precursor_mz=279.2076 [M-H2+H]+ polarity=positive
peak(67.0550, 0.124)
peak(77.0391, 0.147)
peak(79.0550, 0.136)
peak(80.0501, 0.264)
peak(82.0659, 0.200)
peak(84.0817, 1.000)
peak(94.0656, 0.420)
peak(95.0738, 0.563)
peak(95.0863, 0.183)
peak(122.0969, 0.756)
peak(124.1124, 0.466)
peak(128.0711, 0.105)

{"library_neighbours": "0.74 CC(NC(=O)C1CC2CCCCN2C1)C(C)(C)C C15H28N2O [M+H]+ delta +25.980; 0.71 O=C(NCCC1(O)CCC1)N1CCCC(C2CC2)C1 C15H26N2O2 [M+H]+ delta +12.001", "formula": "C16H28N2O2", "groups": "amide; secondary amine; piperidine; pyrrolidine", "smiles": "CCOC1CCCN(C(=O)C23CCCCC2NCC3)C1", "instrument": "Bruker timsTOF Pro 2", "collision_energy": "60 eV", "ccs": "164.4"}
